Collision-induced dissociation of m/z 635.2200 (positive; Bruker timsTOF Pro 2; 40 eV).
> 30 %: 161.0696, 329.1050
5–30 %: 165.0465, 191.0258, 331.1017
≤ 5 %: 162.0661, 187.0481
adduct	[2M+Na]+
formula	C14H18N4O2S
precursor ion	C28H36N8NaO4S2+
smiles	CCc1nc(CNC(=O)Nc2nc(C)ccc2OC)cs1
